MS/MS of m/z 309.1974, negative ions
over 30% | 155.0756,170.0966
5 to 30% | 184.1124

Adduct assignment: [M-H]-
Candidate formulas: C20H26N2O (+0.5 ppm), C17H27FN2O2 (-3.2 ppm), C19H31ClO (-5.4 ppm), C14H28F2N2O3 (-6.8 ppm); 17 CHNOPSFCl formulas within 10 ppm
Top-ranked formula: C20H26N2O
Parent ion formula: C20H25N2O-
Main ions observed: 184.1124 C13H14N-, 170.0966 C12H12N-
Which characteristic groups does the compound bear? amide, benzene ring, indole, piperidine
Assigned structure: CCc1cccc2c(C3CCN(C(=O)C4(C)CC4)CC3)c[nH]c12
Which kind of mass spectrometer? Bruker timsTOF Pro 2
Which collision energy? 60 eV
Collision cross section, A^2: 213.3
